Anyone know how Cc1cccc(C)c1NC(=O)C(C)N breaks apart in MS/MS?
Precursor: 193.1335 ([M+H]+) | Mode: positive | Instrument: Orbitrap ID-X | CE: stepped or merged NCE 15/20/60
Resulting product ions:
44.0494	100
122.0964	20
193.1339	8
105.0698	6
107.0729	3
